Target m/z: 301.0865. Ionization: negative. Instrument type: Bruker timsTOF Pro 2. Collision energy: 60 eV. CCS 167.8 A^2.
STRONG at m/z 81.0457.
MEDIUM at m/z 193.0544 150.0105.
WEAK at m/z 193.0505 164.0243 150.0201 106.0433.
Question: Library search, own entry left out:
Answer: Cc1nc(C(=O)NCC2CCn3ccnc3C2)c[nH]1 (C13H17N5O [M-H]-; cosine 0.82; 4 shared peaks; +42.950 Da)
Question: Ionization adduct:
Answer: [M-H]-
Question: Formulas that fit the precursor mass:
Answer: C15H15ClN4O (+1.1 ppm), C7H13F3N6O4 (-4.2 ppm), C10H15ClF4N4 (+5.4 ppm), C17H15FO4 (-5.5 ppm); 56 CHNOPSFCl formulas within 10 ppm
Question: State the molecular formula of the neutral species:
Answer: C15H15ClN4O
Question: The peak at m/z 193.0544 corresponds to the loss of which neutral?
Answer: C5H4N2O
Question: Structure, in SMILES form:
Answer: C(=O)(NCCc1c[nH]c2ccc(Cl)cc12)c1cn[nH]c1C
